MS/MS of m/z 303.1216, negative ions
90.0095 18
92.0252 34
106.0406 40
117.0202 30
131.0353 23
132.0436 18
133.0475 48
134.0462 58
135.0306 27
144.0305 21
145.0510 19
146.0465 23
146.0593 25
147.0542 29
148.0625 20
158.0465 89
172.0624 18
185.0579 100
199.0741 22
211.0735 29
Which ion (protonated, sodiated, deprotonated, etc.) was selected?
[M-H]-
Molecular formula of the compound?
C13H16N6O3
Which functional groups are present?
carboxylic acid; morpholine; pyrazole; pyrimidine
Proposed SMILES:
Nc1c(N2CCOC(CC(=O)O)C2)ncnc1-n1cccn1
Instrument:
Bruker timsTOF Pro 2
Collision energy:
60 eV
CCS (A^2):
173.2
